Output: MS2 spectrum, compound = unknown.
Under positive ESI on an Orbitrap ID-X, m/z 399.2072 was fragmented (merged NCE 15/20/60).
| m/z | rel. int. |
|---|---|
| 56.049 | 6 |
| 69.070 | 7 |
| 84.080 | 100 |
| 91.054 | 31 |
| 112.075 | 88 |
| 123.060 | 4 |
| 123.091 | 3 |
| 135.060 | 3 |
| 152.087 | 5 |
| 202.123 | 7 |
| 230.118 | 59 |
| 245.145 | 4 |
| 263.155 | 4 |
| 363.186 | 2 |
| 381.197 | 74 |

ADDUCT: [M+H]+
FORMULA: C23H27FN2O3
SMILES: CC(O)(CNC(=O)C1CCCN(C(=O)Cc2ccccc2)C1)c1ccc(F)cc1
